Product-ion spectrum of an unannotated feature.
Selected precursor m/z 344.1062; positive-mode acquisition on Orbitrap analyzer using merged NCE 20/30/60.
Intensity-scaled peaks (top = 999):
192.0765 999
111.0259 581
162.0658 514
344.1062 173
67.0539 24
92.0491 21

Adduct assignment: [M+H]+. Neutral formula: C17H17N3O3S. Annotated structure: Cc1ccc(CCc2nc(-c3cc4c([nH]c3=O)CCOC4)no2)s1.
